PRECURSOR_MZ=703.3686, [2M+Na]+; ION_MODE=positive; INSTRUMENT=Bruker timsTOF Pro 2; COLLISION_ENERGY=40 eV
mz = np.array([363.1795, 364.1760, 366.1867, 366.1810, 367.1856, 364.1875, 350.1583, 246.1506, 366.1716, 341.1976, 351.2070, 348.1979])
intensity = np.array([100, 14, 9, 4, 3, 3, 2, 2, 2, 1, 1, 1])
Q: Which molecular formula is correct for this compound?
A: C19H24N4O2
Q: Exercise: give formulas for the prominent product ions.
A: 363.1795 C19H24N4NaO2+
Q: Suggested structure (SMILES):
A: Cc1cccc(OCCN2CCC(C(=O)Nc3ncccn3)CC2)c1
Q: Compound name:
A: 1-[2-(3-methylphenoxy)ethyl]-N-(pyrimidin-2-yl)piperidine-4-carboxamide
